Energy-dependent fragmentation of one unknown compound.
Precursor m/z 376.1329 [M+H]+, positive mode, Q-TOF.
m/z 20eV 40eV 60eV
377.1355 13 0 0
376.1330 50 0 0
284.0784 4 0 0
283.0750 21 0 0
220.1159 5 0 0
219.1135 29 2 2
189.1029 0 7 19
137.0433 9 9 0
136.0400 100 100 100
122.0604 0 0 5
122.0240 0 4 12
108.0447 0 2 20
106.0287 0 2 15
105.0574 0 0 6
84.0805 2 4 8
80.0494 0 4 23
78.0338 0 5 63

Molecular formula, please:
C18H21N3O4S
Candidate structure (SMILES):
COc1ncccc1C(=O)N1CCCC(S(=O)(=O)Nc2ccccc2)C1
